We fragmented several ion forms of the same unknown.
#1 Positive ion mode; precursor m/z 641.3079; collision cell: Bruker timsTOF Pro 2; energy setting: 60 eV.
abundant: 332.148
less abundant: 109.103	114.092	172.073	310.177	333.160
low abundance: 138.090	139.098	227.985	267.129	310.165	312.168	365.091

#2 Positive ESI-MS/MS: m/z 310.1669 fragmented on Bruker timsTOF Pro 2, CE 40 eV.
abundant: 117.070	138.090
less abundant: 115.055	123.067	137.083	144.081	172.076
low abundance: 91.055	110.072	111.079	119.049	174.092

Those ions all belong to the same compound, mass 309.1593 from 641.3079 as [2M+Na]+; 309.1596 from 310.1669 as [M+H]+.
Neutral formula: C17H19N5O
Determine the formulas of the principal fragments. from the [2M+Na]+ precursor, 332.148 C17H19N5NaO+, 139.098 C6H11N4+
Which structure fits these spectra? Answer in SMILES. Cc1ccc(-c2nc(CN3CCn4c(C)nnc4C3)co2)cc1
